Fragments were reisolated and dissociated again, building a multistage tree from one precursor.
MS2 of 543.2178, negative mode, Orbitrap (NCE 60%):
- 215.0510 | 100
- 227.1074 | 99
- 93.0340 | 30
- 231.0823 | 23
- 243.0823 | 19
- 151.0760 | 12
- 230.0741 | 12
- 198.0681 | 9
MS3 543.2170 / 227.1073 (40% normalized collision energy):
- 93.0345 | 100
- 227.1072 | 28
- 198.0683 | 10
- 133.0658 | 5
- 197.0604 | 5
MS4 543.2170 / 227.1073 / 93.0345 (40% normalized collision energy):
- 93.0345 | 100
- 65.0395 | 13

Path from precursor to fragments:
C33H32FO6-, minus C18H17FO4 gives C15H15O2-, minus C9H10O gives C6H5O-
Which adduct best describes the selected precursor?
[M-H]-
What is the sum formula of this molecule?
C33H33FO6
Translate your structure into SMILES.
CCCc1c(OCCCOc2cc(O)c(-c3ccc(F)cc3)cc2CC)cccc1Oc1ccccc1C(=O)O
Compound:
Etalocib
